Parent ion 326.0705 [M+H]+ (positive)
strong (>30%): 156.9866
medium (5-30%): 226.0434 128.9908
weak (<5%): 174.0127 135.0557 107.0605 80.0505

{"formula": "C14H13ClFN3O3", "precursor_ion": "C14H14ClFN3O3+", "groups": "amide, benzene ring, pyrazole, aryl fluoride, aryl chloride", "smiles": "O=C(NC1COCC1Oc1cn[nH]c1)c1cccc(F)c1Cl", "instrument": "Bruker timsTOF Pro 2", "collision_energy": "40 eV", "ccs": "165.4"}
